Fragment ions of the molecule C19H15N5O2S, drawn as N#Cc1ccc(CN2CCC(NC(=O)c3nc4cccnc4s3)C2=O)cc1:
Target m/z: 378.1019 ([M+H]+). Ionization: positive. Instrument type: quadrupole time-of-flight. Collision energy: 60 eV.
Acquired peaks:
tall, above 30% of base peak at m/z 116.050 [C8H6N+].
medium, 5-30% at m/z 89.039 [C7H5+] / 135.002 [C6H3N2S+] / 137.017 [C6H5N2S+].
short, below 5% at m/z 103.030 / 107.990 / 162.013 [C7H4N3S+].
Ion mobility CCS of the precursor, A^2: 197.1
